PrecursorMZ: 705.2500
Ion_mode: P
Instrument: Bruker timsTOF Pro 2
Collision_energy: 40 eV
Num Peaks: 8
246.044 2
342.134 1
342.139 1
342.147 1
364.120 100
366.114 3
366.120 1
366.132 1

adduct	[2M+Na]+
formula	C16H23NO5S
smiles	COc1ccc(CC(=O)O)cc1S(=O)(=O)NCC1CCCC1C
